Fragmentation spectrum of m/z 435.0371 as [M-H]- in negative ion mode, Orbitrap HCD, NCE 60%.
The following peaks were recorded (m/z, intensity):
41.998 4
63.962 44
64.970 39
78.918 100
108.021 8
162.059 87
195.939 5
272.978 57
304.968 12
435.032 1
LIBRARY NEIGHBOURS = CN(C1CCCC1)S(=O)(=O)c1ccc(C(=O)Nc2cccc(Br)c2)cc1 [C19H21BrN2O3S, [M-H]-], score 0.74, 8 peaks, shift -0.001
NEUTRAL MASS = 436.0456
FORMULA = C19H21BrN2O3S
FRAGMENTS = 272.978 C13H8BrNO-, 162.059 C6H12NO2S-, 78.918 Br-, 64.970 HO2S-, 63.962 O2S-
DIAGNOSTIC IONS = 78.918 = bromide, 41.998 = cyanate
CLASS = Benzene and substituted derivatives / Anilides
NAME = AK-7
SMILES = O=C(Nc1cccc(Br)c1)c1cccc(S(=O)(=O)N2CCCCCC2)c1
